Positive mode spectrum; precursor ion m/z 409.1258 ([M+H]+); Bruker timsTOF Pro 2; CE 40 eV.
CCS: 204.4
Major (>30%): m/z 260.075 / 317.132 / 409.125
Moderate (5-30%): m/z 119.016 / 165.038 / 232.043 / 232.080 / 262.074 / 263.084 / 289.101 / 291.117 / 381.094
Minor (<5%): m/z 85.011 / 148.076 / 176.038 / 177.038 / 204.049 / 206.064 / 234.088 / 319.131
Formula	C19H24N2O4S2
Groups	amide; benzene ring; thiazole
Smiles	s1c(-c2ccc(OCC)cc2)nc(CC)c1C(=O)N(C)C1CCS(=O)(=O)C1
